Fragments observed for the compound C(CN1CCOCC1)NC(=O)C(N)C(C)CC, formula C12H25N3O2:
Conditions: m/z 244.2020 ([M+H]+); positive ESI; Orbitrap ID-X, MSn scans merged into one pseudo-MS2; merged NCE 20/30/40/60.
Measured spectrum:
86.0962 = 100; 244.2021 = 94; 157.1334 = 38; 72.0441 = 33; 69.0696 = 18; 114.0911 = 16; 44.0494 = 12; 131.1177 = 6
